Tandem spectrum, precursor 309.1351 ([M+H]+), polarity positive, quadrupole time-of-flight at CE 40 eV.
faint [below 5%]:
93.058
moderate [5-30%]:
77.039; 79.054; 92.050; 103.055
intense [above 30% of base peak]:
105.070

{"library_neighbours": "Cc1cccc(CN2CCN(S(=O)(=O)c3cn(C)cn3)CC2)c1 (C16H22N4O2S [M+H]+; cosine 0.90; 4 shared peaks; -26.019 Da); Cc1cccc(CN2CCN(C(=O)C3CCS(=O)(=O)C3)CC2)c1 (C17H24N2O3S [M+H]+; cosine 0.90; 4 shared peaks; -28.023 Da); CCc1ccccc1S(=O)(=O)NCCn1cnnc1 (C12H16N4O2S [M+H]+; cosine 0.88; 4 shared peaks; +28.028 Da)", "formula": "C17H16N4O2", "fragments": "105.070 C8H9+, 92.050 C6H6N+, 79.054 C6H7+", "smiles": "O=C(OCCc1ccccc1)c1cn(Cc2cccnc2)nn1"}
